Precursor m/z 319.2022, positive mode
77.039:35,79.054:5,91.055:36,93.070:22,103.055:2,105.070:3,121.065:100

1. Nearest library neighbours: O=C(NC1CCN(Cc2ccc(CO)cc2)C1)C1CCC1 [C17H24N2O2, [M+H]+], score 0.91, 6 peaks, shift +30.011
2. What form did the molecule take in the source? [M+H]+
3. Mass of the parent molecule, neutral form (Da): 318.1943
4. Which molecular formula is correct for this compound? C18H26N2O3
5. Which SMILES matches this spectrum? Cc1ccc(CNC(=O)NC2CC3CCC2O3)c(OC(C)C)c1
6. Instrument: Bruker timsTOF Pro 2
7. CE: 60 eV
8. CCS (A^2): 178.5
